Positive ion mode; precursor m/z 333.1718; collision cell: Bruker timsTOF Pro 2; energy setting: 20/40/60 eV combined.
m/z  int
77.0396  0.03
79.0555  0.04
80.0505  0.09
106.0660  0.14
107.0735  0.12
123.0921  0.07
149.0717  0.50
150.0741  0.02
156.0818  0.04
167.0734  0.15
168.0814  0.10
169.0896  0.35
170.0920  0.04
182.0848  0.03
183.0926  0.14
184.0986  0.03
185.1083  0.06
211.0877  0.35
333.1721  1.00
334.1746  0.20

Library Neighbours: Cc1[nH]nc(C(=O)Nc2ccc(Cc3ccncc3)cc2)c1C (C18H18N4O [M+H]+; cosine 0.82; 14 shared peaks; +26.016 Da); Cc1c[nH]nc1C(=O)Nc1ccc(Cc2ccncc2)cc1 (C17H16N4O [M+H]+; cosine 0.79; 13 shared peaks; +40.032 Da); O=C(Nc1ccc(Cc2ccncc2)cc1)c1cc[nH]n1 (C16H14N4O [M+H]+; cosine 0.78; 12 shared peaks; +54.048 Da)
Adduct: [M+H]+
Formula: C20H20N4O
Precursor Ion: C20H21N4O+
Groups: urea; benzene ring; pyridine
Smiles: Cc1ccc(CNC(=O)NC(c2ccccc2)c2ccncc2)cn1
